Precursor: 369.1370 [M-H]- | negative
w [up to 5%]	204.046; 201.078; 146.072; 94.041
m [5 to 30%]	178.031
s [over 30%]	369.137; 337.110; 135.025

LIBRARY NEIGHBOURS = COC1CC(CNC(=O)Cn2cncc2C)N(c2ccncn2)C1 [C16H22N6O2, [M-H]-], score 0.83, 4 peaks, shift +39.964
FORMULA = C19H19FN4O3
FRAGMENTS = 337.110 C18H14FN4O2-; 178.031 C9H5FNO2-; 135.025 C8H4FO-
SMILES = COC1CC(CNC(=O)c2coc3cc(F)ccc23)N(c2ccncn2)C1
INSTRUMENT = Bruker timsTOF Pro 2
COLLISION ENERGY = 20 eV
CCS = 189.8
